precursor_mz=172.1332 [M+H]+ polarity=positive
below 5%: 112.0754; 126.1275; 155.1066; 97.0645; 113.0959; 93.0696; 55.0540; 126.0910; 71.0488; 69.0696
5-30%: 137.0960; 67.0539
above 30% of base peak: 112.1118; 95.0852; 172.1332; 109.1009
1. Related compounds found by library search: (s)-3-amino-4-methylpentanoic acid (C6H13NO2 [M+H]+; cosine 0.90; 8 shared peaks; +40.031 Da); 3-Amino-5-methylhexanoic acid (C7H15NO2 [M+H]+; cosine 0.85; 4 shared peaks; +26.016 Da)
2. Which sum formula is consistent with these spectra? C9H17NO2
3. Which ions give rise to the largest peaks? 155.1066 C9H15O2+, 137.0960 C9H13O+, 126.1275 C8H16N+, 112.1118 C7H14N+, 112.0754 C6H10NO+, 109.1009 C8H13+, 95.0852 C7H11+, 67.0539 C5H7+
4. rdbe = 2
5. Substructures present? carboxylic acid, secondary amine, pyrrolidine
6. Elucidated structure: CC1(C)CCC(C)(CC(=O)O)N1
7. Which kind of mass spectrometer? Orbitrap ID-X
8. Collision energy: NCE 30%
